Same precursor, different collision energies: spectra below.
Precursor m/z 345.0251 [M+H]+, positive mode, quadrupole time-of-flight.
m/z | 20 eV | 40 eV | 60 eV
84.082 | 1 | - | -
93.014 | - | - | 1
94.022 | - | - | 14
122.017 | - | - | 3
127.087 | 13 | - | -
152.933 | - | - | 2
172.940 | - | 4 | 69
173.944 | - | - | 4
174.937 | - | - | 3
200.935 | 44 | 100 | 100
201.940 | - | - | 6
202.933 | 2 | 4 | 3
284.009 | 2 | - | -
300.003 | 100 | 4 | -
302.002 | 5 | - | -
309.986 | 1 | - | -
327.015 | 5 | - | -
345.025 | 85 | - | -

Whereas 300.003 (C12H12BrFNO2+) is the most intense fragment under gentle conditions, 200.935 (C7H3BrFO+) prevails under harsh ones.
1. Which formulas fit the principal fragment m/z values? 300.003 C12H12BrFNO2+, 200.935 C7H3BrFO+, 172.940 C6H3BrF+, 127.087 C6H11N2O+, 94.022 C6H3F+
2. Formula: C13H14BrFN2O3
3. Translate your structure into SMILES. NC(=O)C1(O)CCCN(C(=O)c2ccc(Br)cc2F)C1
